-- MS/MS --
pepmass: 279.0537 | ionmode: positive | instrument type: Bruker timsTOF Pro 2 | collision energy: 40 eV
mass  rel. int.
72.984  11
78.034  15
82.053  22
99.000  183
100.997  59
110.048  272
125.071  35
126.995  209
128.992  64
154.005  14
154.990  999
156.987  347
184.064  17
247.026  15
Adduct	[M+H]+
Neutral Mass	278.0458
Precursor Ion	C13H12ClN2O3+
Fragments	154.990 C7H4ClO2+, 126.995 C6H4ClO+, 125.071 C6H9N2O+, 110.048 C5H6N2O+, 99.000 C5H4Cl+
Formula	C13H11ClN2O3
Rdbe	9
Groups	amide, phenol, methoxy, benzene ring, pyridine, aryl chloride
Smiles	COc1ncccc1NC(=O)c1ccc(O)c(Cl)c1
